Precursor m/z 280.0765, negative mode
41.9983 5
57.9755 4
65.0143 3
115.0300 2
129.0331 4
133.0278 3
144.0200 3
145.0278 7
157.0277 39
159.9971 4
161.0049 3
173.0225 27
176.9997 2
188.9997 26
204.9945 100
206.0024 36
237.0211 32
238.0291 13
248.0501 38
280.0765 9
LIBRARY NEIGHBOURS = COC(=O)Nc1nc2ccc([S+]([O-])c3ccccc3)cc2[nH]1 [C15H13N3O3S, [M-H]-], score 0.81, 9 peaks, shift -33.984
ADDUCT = [M-H]-
CANDIDATE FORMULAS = C12H15N3O3S (+1.3 ppm), C7H10F3N7O2 (-3.7 ppm), C7H16ClN7OS (+4.3 ppm), C13H8FN7 (+4.5 ppm), C9H13F6NO2 (-4.5 ppm); 16 CHNOPSFCl formulas within 5 ppm
FORMULA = C12H15N3O3S
FRAGMENTS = 248.0501 C11H10N3O2S-; 237.0211 C9H7N3O3S-; 206.0024 C8H4N3O2S-; 204.9945 C8H3N3O2S-; 157.0277 C8H3N3O-
NEUTRAL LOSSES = CH4O (methanol) to 248.0501
DIAGNOSTIC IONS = 41.9983 = cyanate
NAME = Ricobendazole
SMILES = CCC[S+]([O-])c1ccc2nc(NC(=O)OC)[nH]c2c1
REPORTED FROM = Penicillium solitum
INSTRUMENT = Orbitrap ID-X, MSn scans merged into one pseudo-MS2
COLLISION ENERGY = NCE 15/20/40/60 merged
